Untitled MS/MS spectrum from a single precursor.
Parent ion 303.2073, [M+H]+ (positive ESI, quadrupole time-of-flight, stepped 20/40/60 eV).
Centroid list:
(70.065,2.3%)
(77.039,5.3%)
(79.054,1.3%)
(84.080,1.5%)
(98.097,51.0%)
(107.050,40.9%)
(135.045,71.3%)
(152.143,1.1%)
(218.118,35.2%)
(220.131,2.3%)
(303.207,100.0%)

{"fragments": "218.118 C13H16NO2+, 135.045 C8H7O2+, 107.050 C7H7O+, 98.097 C6H12N+, 77.039 C6H5+", "neutral_losses": "C5H11N (piperidine) to 218.118", "formula": "C18H26N2O2", "rdbe": "7", "name": "4-({3-[(piperidin-1-yl)methyl]pyrrolidin-1-yl}methyl)benzoic acid", "smiles": "c1(C(=O)O)ccc(CN2CCC(CN3CCCCC3)C2)cc1"}
